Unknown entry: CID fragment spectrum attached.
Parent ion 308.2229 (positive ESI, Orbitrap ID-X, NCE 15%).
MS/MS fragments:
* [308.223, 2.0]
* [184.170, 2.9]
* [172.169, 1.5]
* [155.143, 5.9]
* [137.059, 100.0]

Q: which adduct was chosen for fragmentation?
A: [M+H]+
Q: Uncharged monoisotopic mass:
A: 307.2147
Q: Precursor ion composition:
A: C18H30NO3+
Q: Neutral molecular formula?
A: C18H29NO3
Q: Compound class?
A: Benzenoids > Phenols
Q: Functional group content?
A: amide; phenol; methoxy; benzene ring; long alkyl chain
Q: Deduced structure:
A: CCCCCCCCCC(=O)NCc1ccc(O)c(OC)c1
Q: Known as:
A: n-vanillyldecanamide
